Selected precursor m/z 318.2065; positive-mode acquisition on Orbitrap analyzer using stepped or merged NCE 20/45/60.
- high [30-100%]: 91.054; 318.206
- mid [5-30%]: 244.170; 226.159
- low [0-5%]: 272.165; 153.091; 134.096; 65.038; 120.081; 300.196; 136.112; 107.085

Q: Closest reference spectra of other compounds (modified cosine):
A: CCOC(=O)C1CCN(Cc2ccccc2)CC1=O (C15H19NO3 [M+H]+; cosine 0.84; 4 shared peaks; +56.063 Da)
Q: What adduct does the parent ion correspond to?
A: [M+H]+
Q: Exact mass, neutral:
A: 317.1991
Q: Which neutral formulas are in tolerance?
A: C19H27NO3 (+0.4 ppm), C17H29F2NS (+1.1 ppm), C12H27N7OS (-1.8 ppm), C14H28ClN5O (+3.1 ppm); 8 CHNOPSFCl formulas within 5 ppm
Q: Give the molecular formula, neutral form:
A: C19H27NO3
Q: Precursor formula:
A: C19H28NO3+
Q: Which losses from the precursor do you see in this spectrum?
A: C2H6O (ethanol) to 272.165
Q: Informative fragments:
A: 91.054 = benzyl/tropylium
Q: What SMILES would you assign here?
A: CCOC(=O)C12CCC(O)CC1CCN(Cc1ccccc1)C2
Q: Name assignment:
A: ethyl 2-benzyl-6-hydroxyoctahydro-8a(1H)-isoquinolinecarboxylate
